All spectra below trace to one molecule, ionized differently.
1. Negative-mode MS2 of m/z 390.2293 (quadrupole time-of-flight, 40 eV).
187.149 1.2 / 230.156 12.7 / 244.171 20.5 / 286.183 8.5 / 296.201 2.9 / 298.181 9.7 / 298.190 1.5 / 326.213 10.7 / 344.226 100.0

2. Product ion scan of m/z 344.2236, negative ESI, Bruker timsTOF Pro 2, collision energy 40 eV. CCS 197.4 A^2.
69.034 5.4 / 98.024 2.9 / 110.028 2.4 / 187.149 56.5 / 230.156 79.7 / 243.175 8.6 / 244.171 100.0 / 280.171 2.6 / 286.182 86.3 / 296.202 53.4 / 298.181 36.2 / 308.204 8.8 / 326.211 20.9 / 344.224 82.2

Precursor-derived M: 345.2311 from 390.2293 as [M+HCOO]-, 345.2309 from 344.2236 as [M-H]-.
1. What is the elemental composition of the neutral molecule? C21H31NO3
2. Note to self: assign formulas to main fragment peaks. from the [M-H]- precursor, 296.202 C20H26NO-; 286.182 C18H24NO2-; 244.171 C16H22NO-; 230.156 C15H20NO-; 187.149 C14H19-
3. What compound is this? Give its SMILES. CC1(C)CCC(C)(C)c2cc(C(=O)NCC3(O)CCOCC3)ccc21
